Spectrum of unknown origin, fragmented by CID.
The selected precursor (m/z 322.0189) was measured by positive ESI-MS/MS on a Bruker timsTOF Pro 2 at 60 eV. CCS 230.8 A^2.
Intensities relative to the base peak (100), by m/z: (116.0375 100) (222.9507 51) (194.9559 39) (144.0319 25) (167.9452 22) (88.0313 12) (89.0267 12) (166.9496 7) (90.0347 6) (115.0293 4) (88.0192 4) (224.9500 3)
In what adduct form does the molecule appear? [M+H]+
Write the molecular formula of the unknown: C13H12BrN3O2
Molecular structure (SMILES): O=C(NC1C2COCC21)c1cnn2cccc(Br)c12
